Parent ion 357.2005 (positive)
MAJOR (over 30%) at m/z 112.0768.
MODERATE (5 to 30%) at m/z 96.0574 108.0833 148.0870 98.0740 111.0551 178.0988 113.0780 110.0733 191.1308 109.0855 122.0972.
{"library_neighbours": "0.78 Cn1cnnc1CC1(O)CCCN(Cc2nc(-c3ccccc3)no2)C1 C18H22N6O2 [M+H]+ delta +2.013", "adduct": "[M+Na]+", "neutral_mass": "334.2117", "formula": "C16H26N6O2", "fragments": "148.0870 C8H10N3+, 112.0768 C6H10NO+, 96.0574 C4H6N3+", "smiles": "CC(C)Cc1noc(CN2CCCC(O)(Cc3nncn3C)C2)n1", "name": "3-[(4-methyl-4H-1,2,4-triazol-3-yl)methyl]-1-{[3-(2-methylpropyl)-1,2,4-oxadiazol-5-yl]methyl}piperidin-3-ol", "instrument": "Bruker timsTOF Pro 2", "collision_energy": "60 eV", "ccs": "183.3"}
